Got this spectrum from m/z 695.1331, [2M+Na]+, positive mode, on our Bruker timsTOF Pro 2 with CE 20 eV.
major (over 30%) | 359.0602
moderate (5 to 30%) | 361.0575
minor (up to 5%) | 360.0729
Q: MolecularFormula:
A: C14H16N4O2S2
